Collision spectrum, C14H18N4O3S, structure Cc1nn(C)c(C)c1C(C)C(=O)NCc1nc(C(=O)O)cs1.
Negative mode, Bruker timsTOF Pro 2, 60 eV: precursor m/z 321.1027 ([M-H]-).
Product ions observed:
70.9836  29% | 71.9914  4% | 97.9940  24% | 111.0021  5% = C4H3N2S- | 113.0178  100% = C4H5N2S-
Ion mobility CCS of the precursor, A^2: 175.6
